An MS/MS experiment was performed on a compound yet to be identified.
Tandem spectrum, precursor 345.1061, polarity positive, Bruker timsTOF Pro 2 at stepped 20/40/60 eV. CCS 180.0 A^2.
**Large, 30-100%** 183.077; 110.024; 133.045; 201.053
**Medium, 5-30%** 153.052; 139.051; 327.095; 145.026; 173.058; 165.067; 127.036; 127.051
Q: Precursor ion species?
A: [M+H]+
Q: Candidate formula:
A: C15H15F3N2O4
Q: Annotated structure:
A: Cc1cc(C(=O)NCC(O)COc2ccc(C(F)(F)F)cc2)no1
